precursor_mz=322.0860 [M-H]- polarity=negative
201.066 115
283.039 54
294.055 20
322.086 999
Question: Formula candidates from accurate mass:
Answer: C17H13F4NO (-0.2 ppm), C10H21F3NO3PS (+0.3 ppm), C12H19FNO6P (-0.4 ppm), C14H17N3O4S (-2.2 ppm), C12H11F2N7O2 (-2.9 ppm); 32 CHNOPSFCl formulas within 5 ppm
Question: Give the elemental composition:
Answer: C14H17N3O4S
Question: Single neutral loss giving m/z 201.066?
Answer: C3H7NO2S
Question: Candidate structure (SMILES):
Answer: O=C1CC(c2ccc(NS(=O)(=O)N3CCC3)cc2)CC(=O)N1
Question: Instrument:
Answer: Orbitrap ID-X
Question: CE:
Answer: 20% (normalized)
